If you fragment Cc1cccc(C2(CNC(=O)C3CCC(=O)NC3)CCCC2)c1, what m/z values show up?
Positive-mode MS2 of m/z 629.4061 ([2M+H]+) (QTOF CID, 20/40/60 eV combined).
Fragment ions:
Abundant (> 30 %) | 315.207 [C19H27N2O2+]
Less abundant (5–30 %) | 105.070 [C8H9+]; 114.056 [C5H8NO2+]; 143.082 [C6H11N2O2+]; 173.134 [C13H17+]; 286.180 [C18H24NO2+]
Low abundance (≤ 5 %) | 98.061 [C5H8NO+]; 126.056 [C6H8NO2+]
